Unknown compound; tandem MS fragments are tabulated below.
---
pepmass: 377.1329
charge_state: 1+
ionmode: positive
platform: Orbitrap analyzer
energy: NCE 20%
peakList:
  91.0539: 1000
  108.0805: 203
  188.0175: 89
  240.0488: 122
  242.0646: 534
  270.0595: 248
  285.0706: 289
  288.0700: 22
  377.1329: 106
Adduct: [M+H]+
Formula: C19H21FN2O3S
Smiles: O=C(NCc1ccccc1)C1CCN(S(=O)(=O)c2ccccc2F)CC1
